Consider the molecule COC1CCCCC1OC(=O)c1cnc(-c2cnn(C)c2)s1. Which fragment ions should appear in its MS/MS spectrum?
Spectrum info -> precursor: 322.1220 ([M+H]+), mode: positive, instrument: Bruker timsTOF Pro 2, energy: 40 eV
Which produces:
# 0-5%
98.0065,139.0327,153.9962,156.0121,195.0102,224.0493
# 5-30%
125.0174,141.9964,166.0437,169.0071,183.0228
# 30-100%
210.0338
Ion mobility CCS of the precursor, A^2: 181.6
